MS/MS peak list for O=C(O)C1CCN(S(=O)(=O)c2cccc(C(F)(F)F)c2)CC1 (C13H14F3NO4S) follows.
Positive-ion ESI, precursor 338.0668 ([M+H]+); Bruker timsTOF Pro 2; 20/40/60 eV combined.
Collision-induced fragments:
mz 82.065 intensity 11 C5H8N+, mz 83.074 intensity 4 C5H9N+, mz 145.027 intensity 100 C7H4F3+, mz 173.033 intensity 14, mz 208.989 intensity 24 C7H4F3O2S+, mz 238.015 intensity 23 C8H7F3NO2S+, mz 292.062 intensity 81 C12H13F3NO2S+, mz 320.058 intensity 19 C13H13F3NO3S+, mz 338.068 intensity 18 C13H15F3NO4S+.
